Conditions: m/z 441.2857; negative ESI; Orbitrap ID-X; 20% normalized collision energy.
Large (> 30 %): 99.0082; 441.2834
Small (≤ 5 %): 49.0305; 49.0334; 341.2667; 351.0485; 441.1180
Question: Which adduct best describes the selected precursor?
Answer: [M-H]-
Question: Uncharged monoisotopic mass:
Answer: 442.2931
Question: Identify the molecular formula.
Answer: C24H42O7
Question: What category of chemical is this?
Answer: Lipids and lipid-like molecules > Prenol lipids > Diterpenoids
Question: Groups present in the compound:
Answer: carboxylic acid; ester; alcohol
Question: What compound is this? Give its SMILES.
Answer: CC(CCOC(=O)CCC(=O)O)CCC1(C)C(C)CCC2(C)C1CC(O)C(O)C2(C)O
